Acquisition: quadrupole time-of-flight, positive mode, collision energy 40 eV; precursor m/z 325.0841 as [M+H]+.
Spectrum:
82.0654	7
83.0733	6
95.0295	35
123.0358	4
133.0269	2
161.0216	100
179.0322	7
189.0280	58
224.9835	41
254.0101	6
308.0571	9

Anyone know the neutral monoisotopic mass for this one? 324.0755
Precursor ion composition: C12H16F3N2O3S+
Which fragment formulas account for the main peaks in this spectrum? 308.0571 C12H13F3NO3S+; 254.0101 C8H7F3NO3S+; 224.9835 C7H4F3O3S+; 161.0216 C7H4F3O+; 82.0654 C5H8N+
Can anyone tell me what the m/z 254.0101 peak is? C8H7F3NO3S+
What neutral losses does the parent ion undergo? H3N (ammonia) to 308.0571
Which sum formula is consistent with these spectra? C12H15F3N2O3S
What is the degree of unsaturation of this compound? 5
What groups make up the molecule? primary amine; sulfonamide; benzene ring; pyrrolidine; trifluoromethyl
Molecular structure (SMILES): NCC1CCN(S(=O)(=O)c2cccc(OC(F)(F)F)c2)C1
